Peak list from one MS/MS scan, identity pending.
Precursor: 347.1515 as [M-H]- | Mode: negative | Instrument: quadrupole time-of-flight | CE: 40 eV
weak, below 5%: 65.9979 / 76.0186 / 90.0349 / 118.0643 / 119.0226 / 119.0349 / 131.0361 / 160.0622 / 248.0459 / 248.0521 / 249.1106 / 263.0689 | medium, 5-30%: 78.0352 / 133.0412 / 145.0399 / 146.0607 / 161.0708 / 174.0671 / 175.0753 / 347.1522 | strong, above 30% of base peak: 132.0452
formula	C20H20N4O2
groups	nitrile; benzene ring; pyridine
smiles	CCc1nn(Cc2cc3ccccc3n(C)c2=O)c(=O)c(C#N)c1CC
name	5,6-diethyl-2-[(1-methyl-2-oxo-1,2-dihydroquinolin-3-yl)methyl]-3-oxo-2,3-dihydropyridazine-4-carbonitrile
